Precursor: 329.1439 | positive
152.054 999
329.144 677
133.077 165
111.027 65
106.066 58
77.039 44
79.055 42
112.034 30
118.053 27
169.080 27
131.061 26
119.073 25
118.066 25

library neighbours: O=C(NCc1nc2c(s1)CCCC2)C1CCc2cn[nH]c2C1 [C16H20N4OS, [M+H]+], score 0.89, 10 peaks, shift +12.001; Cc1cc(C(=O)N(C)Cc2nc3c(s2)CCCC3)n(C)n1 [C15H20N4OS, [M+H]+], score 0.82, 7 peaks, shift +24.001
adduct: [M+H]+
formula: C17H20N4OS
precursor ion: C17H21N4OS+
fragments: 152.054 C8H10NS+; 133.077 C8H9N2+; 106.066 C7H8N+
smiles: O=C(NCc1nc2c(s1)CCCC2)C1CCc2ncncc2C1
instrument: Bruker timsTOF Pro 2
collision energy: 20/40/60 eV combined
ccs: 171.0
